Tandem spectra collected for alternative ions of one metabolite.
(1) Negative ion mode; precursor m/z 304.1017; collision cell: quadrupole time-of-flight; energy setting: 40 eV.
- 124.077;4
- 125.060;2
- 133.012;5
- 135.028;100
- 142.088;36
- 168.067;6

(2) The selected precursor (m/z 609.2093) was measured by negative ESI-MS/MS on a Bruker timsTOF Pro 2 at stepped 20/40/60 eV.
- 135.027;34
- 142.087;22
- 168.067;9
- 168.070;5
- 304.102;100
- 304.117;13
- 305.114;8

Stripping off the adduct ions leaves 305.1090 from 304.1017 as [M-H]-, 305.1083 from 609.2093 as [2M-H]-.
Neutral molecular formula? C16H19NO3S
Interpreted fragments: from the [M-H]- precursor, 168.067 C8H10NO3-; 142.088 C7H12NO2-; 135.028 C8H7S-; 133.012 C8H5S-; 124.077 C7H10NO-
Report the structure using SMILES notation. O=C(O)C1CCC(NC(=O)C2CSc3ccccc32)CC1
